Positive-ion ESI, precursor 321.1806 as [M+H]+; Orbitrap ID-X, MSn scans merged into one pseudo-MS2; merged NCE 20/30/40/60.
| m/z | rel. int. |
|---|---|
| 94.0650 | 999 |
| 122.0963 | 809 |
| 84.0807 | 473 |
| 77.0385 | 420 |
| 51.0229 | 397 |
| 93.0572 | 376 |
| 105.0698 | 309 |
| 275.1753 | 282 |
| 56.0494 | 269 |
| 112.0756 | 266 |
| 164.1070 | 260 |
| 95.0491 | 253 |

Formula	C17H24N2O4
Smiles	CCc1ccccc1NC(=O)CC(NCC1CCCO1)C(=O)O
